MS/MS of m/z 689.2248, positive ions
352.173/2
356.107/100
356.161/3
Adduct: [2M+Na]+
Neutral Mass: 333.1176
Formula: C18H17F2NO3
Instrument: Bruker timsTOF Pro 2
Collision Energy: 40 eV
Ccs: 243.2
